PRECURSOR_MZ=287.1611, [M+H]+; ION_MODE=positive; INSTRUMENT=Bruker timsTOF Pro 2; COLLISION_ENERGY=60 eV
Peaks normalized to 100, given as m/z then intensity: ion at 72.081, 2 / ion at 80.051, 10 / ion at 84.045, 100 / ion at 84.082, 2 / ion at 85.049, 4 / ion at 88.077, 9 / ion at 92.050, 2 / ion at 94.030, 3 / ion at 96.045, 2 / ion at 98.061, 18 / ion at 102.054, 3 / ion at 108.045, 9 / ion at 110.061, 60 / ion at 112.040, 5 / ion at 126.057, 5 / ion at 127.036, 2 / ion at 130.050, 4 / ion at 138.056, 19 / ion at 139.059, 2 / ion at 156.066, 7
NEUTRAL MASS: 286.1529
FORMULA: C13H22N2O5
PRECURSOR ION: C13H23N2O5+
FRAGMENTS: 138.056 C7H8NO2+, 110.061 C6H8NO+, 84.045 C4H6NO+
SMILES: COCCC(NC(=O)C1CC(=O)N(C(C)C)C1)C(=O)O
